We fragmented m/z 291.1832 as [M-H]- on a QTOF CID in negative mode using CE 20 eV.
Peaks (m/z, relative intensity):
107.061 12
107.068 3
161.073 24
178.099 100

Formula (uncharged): C15H24N4O2
Formula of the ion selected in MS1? C15H23N4O2-
Main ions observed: 178.099 C9H12N3O-, 161.073 C9H9N2O-, 107.061 C6H7N2-
Compound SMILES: Cc1ccc(NC(=O)CCNC(=O)NC(C)C(C)C)nc1
